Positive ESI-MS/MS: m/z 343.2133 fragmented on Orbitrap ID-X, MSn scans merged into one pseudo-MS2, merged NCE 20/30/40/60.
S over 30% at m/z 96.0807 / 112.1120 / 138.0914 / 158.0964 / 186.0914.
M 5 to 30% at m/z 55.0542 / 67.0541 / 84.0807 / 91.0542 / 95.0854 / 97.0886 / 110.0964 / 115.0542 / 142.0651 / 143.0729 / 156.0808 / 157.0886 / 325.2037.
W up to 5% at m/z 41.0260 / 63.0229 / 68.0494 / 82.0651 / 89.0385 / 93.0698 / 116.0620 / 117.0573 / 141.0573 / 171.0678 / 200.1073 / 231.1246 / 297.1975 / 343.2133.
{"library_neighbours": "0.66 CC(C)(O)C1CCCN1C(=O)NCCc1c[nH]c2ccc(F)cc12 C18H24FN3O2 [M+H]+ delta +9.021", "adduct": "[M+H]+", "formula": "C19H26N4O2", "fragments": "325.2037 C19H25N4O+; 138.0914 C8H12NO+; 112.1120 C7H14N+; 97.0886 C6H11N+; 96.0807 C6H10N+; 95.0854 C7H11+; 91.0542 C7H7+; 84.0807 C5H10N+", "neutral_losses": "H2O (water) to 325.2037", "smiles": "Cc1ccc(-n2nnc(CC(=O)N3CCCC3C(C)(C)O)c2C)cc1"}
